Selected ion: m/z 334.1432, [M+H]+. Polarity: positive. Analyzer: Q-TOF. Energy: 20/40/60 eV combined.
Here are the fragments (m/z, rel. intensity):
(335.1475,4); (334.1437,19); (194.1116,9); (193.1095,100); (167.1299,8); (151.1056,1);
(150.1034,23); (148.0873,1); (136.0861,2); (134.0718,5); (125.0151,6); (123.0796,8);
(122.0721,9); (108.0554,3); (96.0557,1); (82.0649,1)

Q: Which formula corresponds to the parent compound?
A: C16H20ClN5O
Q: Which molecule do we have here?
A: N-[(2-chlorophenyl)methyl]-4-(4-methyl-4H-1,2,4-triazol-3-yl)piperidine-1-carboxamide
Q: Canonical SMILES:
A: c1(Cl)ccccc1CNC(=O)N1CCC(c2nncn2C)CC1
